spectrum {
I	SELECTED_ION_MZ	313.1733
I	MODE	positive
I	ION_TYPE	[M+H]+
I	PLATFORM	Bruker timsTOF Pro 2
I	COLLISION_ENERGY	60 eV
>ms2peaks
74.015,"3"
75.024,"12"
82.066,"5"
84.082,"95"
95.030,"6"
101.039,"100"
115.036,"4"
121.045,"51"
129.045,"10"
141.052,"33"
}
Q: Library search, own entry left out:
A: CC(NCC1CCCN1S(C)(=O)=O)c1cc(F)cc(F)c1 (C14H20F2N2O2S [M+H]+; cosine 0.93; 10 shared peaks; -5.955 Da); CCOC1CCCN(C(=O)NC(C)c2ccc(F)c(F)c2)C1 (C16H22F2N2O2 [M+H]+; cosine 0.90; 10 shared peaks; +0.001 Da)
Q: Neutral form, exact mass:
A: 312.1649
Q: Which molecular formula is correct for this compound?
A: C16H22F2N2O2
Q: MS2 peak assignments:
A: 141.052 C8H7F2+; 115.036 C6H5F2+; 84.082 C5H10N+; 82.066 C5H8N+
Q: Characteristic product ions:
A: 84.082 = tetrahydropyridinium (piperidine type)
Q: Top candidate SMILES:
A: C(Cc1ccc(F)cc1F)NC(=O)N1CCC(OCC)CC1
Q: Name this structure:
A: N-[2-(2,4-difluorophenyl)ethyl]-4-ethoxypiperidine-1-carboxamide
